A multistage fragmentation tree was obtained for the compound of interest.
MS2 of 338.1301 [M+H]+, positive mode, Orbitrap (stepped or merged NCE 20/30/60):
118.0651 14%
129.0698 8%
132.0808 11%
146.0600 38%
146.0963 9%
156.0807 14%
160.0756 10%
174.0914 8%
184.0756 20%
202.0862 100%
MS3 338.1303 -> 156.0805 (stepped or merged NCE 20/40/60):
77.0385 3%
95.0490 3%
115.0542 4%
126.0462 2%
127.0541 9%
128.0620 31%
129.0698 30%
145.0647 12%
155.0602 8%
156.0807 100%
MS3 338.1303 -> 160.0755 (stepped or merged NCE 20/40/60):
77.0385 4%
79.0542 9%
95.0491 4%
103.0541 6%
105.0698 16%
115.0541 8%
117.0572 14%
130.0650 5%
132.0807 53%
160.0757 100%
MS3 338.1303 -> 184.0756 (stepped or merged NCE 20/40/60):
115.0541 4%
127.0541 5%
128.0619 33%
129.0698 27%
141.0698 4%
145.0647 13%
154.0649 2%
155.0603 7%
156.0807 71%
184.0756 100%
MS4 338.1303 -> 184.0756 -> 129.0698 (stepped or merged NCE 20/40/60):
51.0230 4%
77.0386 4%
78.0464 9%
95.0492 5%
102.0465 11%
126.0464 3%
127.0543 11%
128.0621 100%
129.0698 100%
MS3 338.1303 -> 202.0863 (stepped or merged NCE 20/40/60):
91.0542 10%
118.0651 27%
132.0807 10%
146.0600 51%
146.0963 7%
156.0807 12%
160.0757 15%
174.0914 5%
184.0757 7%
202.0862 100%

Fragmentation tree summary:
C19H17FN3O2+ -(C8H7FN2O2)-> C11H10N+
C19H17FN3O2+ -(C9H7FN2O)-> C10H10NO+
C19H17FN3O2+ -(C7H7FN2O)-> C12H10NO+ -(C2HNO)-> C10H9+
What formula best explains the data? C19H16FN3O2. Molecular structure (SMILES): O=C1Cc2cc(CCCc3nc(-c4ccc(F)cc4)no3)ccc2N1.
